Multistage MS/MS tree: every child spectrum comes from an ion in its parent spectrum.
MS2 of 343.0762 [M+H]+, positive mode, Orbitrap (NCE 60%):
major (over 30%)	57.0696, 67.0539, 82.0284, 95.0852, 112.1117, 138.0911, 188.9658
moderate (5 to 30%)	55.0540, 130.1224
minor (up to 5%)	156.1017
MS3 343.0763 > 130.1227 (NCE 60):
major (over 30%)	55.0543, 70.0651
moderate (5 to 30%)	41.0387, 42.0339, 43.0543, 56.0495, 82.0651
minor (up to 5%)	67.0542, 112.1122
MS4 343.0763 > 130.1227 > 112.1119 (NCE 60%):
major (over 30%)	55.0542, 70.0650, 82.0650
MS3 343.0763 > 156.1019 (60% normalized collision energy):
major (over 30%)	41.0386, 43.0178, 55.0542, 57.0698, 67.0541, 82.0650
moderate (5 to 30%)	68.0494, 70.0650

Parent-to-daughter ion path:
C13H20BrN4O2+ -(C6H4BrN3O)-> C7H16NO+ -(H2O)-> C7H14N+
C13H20BrN4O2+ -(C5H6BrN3)-> C8H14NO2+
Q: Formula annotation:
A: C13H19BrN4O2
Q: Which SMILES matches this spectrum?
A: CC1(C)CN(C(=O)NCc2ncc(Br)cn2)CCC1O
